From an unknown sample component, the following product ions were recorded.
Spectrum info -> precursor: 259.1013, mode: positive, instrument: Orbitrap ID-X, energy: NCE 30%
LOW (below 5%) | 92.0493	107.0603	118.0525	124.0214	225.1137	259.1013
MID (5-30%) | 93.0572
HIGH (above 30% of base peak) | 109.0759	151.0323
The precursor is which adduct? [M+H]+
Deduce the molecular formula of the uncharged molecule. C13H14N4S
What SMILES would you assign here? Nc1ccc(N=C(S)Nc2ccc(N)cc2)cc1
Compound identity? 1,3-bis(4-aminophenyl)thiourea
